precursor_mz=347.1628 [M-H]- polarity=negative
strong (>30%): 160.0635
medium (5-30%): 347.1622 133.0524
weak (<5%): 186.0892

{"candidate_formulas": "C19H20N6O (+0.6 ppm), C12H26F2N2O7 (-2.1 ppm), C21H29ClS (+6.4 ppm), C16H30ClN2O2P (-9.4 ppm), C18H27F3OS (-9.8 ppm); 55 CHNOPSFCl formulas within 10 ppm", "formula": "C19H20N6O", "fragments": "160.0635 C7H6N5-", "rdbe": "13", "smiles": "c1c(NC(=O)NC(c2ccccc2)C2CCC2)cnn1-c1ncccn1", "instrument": "Bruker timsTOF Pro 2", "collision_energy": "20 eV", "ccs": "196.2"}
